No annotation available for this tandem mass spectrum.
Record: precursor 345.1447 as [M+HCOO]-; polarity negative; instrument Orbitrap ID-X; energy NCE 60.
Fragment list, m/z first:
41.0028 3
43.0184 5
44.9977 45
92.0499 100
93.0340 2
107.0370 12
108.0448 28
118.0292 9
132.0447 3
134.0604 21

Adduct [M+HCOO]- -> M = 345.1447 - 44.9982 = 300.1465 Da
My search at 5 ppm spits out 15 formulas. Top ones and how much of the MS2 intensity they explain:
C12H21ClN6O -0.1 ppm, 100%
C11H21N6O2P +0.5 ppm, 100%
C17H20N2O3 -3.0 ppm, 100%
Result: C17H20N2O3 (-3.0 ppm, RDBE 9). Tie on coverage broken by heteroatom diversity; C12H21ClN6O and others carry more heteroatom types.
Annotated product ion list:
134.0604 C8H8NO-, loss of C10H13NO4
132.0447 C8H6NO-, loss of C10H15NO4
118.0292 C7H4NO-, loss of C11H17NO4
108.0448 C6H6NO-, loss of C12H15NO4
107.0370 C6H5NO-, loss of C12H16NO4
92.0499 C6H6N-, loss of C12H15NO5
43.0184 C2H3O-, loss of C16H18N2O4
Proposed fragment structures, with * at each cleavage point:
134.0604 *CCOc1ccccc1N*
132.0447 *CCOc1ccccc1N*
118.0292 *C(=O)Nc1ccccc1
108.0448 *Nc1ccccc1O*
Note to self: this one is c1(NC(=O)Nc2ccccc2OCCOCC)ccccc1, C17H20N2O3.
